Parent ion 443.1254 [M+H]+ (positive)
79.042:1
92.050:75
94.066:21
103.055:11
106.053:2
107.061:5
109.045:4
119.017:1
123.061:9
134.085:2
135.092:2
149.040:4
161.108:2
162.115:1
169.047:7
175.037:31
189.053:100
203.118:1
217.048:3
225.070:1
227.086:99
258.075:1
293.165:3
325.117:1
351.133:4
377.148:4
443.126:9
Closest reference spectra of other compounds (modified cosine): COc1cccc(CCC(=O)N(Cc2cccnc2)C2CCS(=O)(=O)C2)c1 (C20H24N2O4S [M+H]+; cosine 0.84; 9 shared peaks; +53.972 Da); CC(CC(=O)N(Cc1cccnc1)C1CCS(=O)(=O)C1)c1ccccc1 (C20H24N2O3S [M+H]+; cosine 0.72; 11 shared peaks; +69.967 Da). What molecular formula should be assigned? C20H21F3N2O4S. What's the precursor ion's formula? C20H22F3N2O4S+. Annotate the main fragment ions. 189.053 C9H8F3O+; 175.037 C8H6F3O+; 169.047 C9H7F2O+. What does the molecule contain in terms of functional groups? amide; sulfone; benzene ring; pyridine; trifluoromethyl. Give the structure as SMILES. O=C(CCc1ccccc1OC(F)(F)F)N(Cc1cccnc1)C1CCS(=O)(=O)C1. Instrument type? Bruker timsTOF Pro 2. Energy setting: 40 eV. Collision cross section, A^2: 192.2.
